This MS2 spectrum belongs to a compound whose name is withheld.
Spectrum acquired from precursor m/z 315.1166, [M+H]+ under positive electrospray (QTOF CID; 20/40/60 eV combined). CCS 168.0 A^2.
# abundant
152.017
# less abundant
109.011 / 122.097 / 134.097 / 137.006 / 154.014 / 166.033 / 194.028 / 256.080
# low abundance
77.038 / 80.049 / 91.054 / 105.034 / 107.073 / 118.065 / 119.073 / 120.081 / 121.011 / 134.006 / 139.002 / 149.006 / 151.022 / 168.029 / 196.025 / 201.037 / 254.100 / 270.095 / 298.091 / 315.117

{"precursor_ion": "C17H19N2O2S+", "fragments": "256.080 C15H14NOS+, 194.028 C9H8NO2S+, 166.033 C8H8NOS+, 137.006 C7H5OS+, 134.006 C7H4NS+, 122.097 C8H12N+, 109.011 C6H5S+, 91.054 C7H7+", "formula": "C17H18N2O2S", "groups": "amide; thioether; benzene ring", "smiles": "c1ccc(C(=O)N(C)c2cccc(C)c2)c(SCC(N)=O)c1", "name": "2-[(carbamoylmethyl)sulfanyl]-N-methyl-N-(3-methylphenyl)benzamide"}
